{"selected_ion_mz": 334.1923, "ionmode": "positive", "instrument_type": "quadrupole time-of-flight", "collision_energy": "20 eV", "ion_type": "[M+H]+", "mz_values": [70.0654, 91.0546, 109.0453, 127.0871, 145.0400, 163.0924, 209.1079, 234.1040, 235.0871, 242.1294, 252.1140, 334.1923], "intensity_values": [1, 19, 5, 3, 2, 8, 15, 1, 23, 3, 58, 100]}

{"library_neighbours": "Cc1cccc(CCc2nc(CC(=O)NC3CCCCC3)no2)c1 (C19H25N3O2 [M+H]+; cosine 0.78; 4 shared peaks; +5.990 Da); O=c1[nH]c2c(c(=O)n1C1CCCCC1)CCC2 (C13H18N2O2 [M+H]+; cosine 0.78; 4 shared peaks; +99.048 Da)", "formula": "C21H23N3O", "fragments": "252.1140 C15H14N3O+, 235.0871 C15H11N2O+, 91.0546 C7H7+", "groups": "amide, benzene ring, pyridine, imidazole", "smiles": "O=C(c1cn2ccccc2n1)N(Cc1ccccc1)C1CCCCC1"}
